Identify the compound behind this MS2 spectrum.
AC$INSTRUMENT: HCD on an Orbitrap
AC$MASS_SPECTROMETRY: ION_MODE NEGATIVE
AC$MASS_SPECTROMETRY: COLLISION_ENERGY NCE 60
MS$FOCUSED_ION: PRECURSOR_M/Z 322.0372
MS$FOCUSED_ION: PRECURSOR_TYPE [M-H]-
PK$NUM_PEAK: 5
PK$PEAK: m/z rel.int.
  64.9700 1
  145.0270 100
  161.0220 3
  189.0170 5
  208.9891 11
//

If [M-H]- is correct, the neutral compound is 322.0372 + 1.0073 = 323.0445 Da.
5 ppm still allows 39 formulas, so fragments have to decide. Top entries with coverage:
C12H12F3NO4S +1.7 ppm, 100%
C10H9N7O4S +2.5 ppm, 100%
C7H13ClF3N5O2S +4.4 ppm, 100%
Fragment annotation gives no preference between C12H12F3NO4S and C10H9N7O4S; C12H12F3NO4S is the formula (+1.7 ppm, RDBE 6).
So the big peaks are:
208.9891 C7H4F3O2S-, loss of C5H7NO2
145.0270 C7H4F3-, loss of C5H7NO4S
Result: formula C12H12F3NO4S, SMILES O=C(O)C1CCCN1S(=O)(=O)c1cccc(C(F)(F)F)c1
Some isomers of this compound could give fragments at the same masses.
